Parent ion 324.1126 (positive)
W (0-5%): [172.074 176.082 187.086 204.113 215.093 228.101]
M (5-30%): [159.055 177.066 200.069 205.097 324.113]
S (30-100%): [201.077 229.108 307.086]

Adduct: [M+H]+
Neutral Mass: 323.1052
Candidate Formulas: C13H17N5O3S (+0.4 ppm), C10H15F2N5O5 (+3.7 ppm), C8H12F3N9O2 (-4.0 ppm), C8H17F4N5O2S (+4.4 ppm), C11H22N3O4PS (-4.8 ppm); 27 CHNOPSFCl formulas within 5 ppm
Formula: C13H17N5O3S
Precursor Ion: C13H18N5O3S+
Fragments: 307.086 C13H15N4O3S+, 229.108 C12H13N4O+, 228.101 C12H12N4O+, 201.077 C10H9N4O+, 200.069 C10H8N4O+, 159.055 C9H7N2O+
Groups: sulfonamide; guanidine; benzene ring; pyrimidine
Smiles: CCOc1ccc2nc(NC(N)=NS(C)(=O)=O)nc(C)c2c1
Instrument: Orbitrap ID-X
Collision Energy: NCE 20/30/60 merged
